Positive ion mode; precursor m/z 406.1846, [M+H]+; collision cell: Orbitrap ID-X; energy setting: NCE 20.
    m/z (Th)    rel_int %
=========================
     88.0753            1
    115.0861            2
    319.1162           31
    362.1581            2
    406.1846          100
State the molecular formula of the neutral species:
C20H22F3N5O
Assign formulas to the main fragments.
319.1162 C16H14F3N4+
Please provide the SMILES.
Cc1cc(N2CCN(CCO)CC2)n2nc(C(F)(F)F)c(-c3ccccc3)c2n1
